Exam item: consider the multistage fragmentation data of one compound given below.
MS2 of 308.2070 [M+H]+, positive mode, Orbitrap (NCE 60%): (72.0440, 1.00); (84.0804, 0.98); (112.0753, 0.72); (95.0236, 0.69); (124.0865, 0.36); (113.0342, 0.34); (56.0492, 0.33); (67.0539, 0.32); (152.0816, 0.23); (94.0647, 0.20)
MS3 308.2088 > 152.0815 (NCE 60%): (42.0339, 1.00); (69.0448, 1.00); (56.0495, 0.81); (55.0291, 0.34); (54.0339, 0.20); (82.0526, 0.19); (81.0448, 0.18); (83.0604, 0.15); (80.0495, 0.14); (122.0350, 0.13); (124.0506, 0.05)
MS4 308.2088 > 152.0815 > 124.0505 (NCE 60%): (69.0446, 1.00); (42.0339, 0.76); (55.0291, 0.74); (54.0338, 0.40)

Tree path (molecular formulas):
C15H26N5O2+ -(C8H16N2O)-> C7H10N3O+ -(C2H4)-> C5H6N3O+
formula	C15H25N5O2
smiles	CCc1nn(C)cc1NC(=O)C1CCN(C(=O)N(C)C)CC1
name	N4-(3-ethyl-1-methyl-1H-pyrazol-4-yl)-N1,N1-dimethylpiperidine-1,4-dicarboxamide
